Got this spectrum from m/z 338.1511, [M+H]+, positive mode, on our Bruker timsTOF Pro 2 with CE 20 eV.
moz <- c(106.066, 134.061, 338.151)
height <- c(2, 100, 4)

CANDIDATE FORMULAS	C16H20FN3O4 (+0.1 ppm), C13H25Cl2N5O (+0.6 ppm), C10H21FN7O3P (+3.2 ppm), C19H19N3O3 (+3.5 ppm), C14H25FNO5P (-4.8 ppm); 48 CHNOPSFCl formulas within 10 ppm
FORMULA	C19H19N3O3
FRAGMENTS	134.061 C8H8NO+
SMILES	O=C(CCc1ccccn1)NC(Cc1c[nH]c2ccccc12)C(=O)O
